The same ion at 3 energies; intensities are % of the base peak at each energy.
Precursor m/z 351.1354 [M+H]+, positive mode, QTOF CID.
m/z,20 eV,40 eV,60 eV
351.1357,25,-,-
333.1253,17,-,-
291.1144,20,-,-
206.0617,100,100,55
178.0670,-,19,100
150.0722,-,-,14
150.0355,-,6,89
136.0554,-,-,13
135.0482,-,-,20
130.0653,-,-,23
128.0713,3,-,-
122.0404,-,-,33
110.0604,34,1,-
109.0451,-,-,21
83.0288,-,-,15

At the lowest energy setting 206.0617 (C11H9FNO2+) is the base peak; at the highest, 178.0670 (C10H9FNO+) is.
Q: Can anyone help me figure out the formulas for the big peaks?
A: 333.1253 C17H18FN2O4+; 291.1144 C15H16FN2O3+; 206.0617 C11H9FNO2+; 178.0670 C10H9FNO+; 150.0722 C9H9FN+; 150.0355 C8H5FNO+; 136.0554 C8H7FN+; 135.0482 C8H6FN+
Q: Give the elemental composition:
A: C17H19FN2O5
Q: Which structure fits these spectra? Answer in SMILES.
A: C(=O)(c1cc(N2CCCC2=O)ccc1F)N1CCOC(CC(=O)O)C1
